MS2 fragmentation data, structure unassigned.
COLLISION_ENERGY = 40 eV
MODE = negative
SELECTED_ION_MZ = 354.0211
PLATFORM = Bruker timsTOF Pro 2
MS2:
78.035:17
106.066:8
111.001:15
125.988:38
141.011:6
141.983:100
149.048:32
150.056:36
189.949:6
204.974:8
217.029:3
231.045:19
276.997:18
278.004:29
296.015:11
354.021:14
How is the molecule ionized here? [M-H]-. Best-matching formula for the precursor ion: C15H13ClNO5S-. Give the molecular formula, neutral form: C15H14ClNO5S. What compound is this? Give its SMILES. COc1ccc(Cl)cc1S(=O)(=O)Nc1ccc(CC(=O)O)cc1.
